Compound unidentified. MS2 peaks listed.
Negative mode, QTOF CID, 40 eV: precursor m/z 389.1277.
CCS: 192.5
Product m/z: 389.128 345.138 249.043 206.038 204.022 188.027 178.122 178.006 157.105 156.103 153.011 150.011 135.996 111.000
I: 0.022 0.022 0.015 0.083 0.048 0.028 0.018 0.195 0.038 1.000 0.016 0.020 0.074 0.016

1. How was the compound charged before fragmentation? [M-H]-
2. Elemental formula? C20H23ClN2O4
3. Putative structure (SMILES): O=C(O)CCC1CCCN(C(=O)CCc2ncc(-c3ccc(Cl)cc3)o2)C1
